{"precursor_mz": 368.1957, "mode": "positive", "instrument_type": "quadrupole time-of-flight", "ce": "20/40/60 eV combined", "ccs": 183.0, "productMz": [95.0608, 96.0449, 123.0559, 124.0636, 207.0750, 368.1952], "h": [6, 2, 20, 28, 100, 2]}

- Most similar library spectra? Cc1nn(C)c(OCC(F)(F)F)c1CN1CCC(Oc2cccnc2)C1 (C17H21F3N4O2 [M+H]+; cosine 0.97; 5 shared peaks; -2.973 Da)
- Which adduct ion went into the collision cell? [M+H]+
- Composition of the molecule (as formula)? C19H24F3N3O
- Inferred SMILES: Cc1nn(C)c(OCC(F)(F)F)c1CN1CCC(Cc2ccccc2)C1
